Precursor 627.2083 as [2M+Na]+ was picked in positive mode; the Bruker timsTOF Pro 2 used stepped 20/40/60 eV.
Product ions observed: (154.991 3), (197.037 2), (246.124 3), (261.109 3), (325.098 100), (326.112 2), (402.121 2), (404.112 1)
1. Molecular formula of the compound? C16H18N2O2S
2. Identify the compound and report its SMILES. CC1(C)CC(NC(=O)c2csc(-c3ccccc3)n2)CO1
